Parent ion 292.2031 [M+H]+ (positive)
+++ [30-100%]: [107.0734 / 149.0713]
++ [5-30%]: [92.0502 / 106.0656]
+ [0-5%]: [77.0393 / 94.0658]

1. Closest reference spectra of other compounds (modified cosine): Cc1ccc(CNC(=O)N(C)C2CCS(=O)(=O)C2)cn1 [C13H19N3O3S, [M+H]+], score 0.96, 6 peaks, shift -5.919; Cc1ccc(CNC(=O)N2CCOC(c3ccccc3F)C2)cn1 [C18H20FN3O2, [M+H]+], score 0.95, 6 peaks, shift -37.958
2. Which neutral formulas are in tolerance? C9H25N9S (+1.6 ppm), C16H25N3O2 (+3.9 ppm), C11H23F2N7 (-8.5 ppm), C21H25N (-9.9 ppm); 10 CHNOPSFCl formulas within 10 ppm
3. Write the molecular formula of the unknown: C16H25N3O2
4. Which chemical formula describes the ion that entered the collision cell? C16H26N3O2+
5. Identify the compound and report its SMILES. CC(C)CC1COCCN1C(=O)NCc1ccc(C)nc1
6. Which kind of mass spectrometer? Bruker timsTOF Pro 2
7. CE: 60 eV
8. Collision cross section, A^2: 177.6
